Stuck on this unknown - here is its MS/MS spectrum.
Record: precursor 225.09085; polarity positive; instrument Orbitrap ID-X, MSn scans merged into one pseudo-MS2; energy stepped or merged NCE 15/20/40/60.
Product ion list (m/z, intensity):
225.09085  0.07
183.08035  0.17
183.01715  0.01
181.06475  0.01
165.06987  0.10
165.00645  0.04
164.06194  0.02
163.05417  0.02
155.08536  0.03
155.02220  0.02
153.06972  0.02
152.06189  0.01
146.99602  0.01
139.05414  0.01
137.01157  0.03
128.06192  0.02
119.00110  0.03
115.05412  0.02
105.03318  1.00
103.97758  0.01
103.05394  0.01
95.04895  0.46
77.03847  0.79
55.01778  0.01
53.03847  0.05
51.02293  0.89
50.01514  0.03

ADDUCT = [M+H]+
FORMULA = C15H12O2
SMILES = O=C(C=Cc1ccccc1O)c1ccccc1
NAME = 2-Hydroxychalcone
